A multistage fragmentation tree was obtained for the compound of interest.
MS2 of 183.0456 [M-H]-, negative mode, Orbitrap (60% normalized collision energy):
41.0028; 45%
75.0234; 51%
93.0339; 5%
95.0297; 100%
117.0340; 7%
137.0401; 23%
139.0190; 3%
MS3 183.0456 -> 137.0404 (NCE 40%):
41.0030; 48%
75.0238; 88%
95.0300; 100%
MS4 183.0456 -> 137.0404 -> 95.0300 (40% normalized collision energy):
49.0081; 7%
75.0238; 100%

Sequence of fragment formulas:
C9H8FO3- -(CH2O2)-> C8H6FO- -(C2H2O)-> C6H4F-
Q: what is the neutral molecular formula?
C9H9FO3
Assigned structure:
CC(O)(C(=O)O)c1cccc(F)c1
